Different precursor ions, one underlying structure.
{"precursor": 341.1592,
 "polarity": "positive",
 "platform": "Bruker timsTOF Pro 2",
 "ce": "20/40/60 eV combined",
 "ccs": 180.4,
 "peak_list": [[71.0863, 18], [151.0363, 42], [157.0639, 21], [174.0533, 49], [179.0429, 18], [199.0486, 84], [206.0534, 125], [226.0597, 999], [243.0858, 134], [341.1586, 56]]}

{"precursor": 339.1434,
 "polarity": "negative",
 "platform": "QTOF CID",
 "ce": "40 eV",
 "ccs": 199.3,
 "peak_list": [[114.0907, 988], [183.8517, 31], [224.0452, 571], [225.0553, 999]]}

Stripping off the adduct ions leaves 340.1519 from 341.1592 as [M+H]+, 340.1507 from 339.1434 as [M-H]-.
1. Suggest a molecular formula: C16H19F3N4O
2. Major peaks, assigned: from the [M-H]- precursor, 224.0452 C10H5F3N3-; 114.0907 C6H12NO-
3. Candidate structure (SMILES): FC(F)(F)c1cccc(C(NC(=O)C(C)C(C)C)c2nnc[nH]2)c1
